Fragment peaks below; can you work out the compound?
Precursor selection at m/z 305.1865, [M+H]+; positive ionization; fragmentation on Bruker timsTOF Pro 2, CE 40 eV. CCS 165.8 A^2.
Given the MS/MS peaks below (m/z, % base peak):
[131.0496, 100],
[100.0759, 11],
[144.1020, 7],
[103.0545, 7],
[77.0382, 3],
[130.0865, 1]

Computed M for [M+H]+: 305.1865 - 1.0073 = 304.1792
Q: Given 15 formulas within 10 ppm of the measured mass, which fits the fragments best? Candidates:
C17H24N2O3 +1.7 ppm, 98%
C14H25FN2O4 -2.0 ppm, 15%
C11H25N6O2P +5.1 ppm, 15%
C10H21FN8O2 +6.8 ppm, 15%
Result: C17H24N2O3 explains the most MS/MS signal at +1.7 ppm, RDBE 7.
Sub-formulas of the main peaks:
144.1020 C7H14NO2+, loss of C10H11NO
131.0496 C9H7O+, loss of C8H18N2O2
103.0545 C8H7+, loss of C9H18N2O3
100.0759 C5H10NO+, loss of C12H15NO2; methylene-morpholinium
These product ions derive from CN(Cc1coc2ccccc12)CC(O)CN1CCOCC1, molecular formula C17H24N2O3.
